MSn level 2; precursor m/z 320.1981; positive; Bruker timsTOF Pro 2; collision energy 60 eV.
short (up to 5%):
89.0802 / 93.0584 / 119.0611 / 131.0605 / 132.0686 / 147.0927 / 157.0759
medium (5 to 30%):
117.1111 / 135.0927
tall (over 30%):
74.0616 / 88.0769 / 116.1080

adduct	[M+H]+
neutral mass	319.1896
precursor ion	C17H26N3O3+
fragments	135.0927 C8H11N2+, 119.0611 C7H7N2+, 116.1080 C6H14NO+, 88.0769 C4H10NO+, 74.0616 C3H8NO+
formula	C17H25N3O3
rdbe	7
groups	amide, lactam, alcohol, tertiary amine, benzene ring
smiles	CCCN(CCO)CC(=O)N1c2ccccc2NC(=O)CC1C
